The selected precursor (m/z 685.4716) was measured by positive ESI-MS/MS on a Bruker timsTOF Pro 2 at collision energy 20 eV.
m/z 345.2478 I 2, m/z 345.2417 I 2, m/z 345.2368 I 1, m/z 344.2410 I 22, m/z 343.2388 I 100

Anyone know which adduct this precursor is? [2M+H]+. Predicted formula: C21H30N2O2. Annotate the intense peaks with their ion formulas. 343.2388 C21H31N2O2+.
